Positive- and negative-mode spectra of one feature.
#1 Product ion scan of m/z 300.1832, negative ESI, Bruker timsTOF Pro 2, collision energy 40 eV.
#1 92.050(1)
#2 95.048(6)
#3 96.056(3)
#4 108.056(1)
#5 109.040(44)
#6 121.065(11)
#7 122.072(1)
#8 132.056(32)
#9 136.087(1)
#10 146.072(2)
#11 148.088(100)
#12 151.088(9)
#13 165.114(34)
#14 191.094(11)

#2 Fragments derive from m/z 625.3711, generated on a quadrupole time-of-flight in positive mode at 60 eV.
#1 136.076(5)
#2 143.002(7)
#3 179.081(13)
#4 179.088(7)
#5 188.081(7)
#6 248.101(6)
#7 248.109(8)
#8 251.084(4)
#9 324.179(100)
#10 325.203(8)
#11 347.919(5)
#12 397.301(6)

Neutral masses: 301.1905 from 300.1832 as [M-H]-; 301.1909 from 625.3711 as [2M+Na]+.
FORMULA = C16H23N5O
FRAGMENTS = from the [2M+Na]+ precursor, 324.179 C16H23N5NaO+; 136.076 C8H10NO+
SMILES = C(=O)(c1cccn1C(C)C)N1CCCCC1c1n[nH]c(C)n1
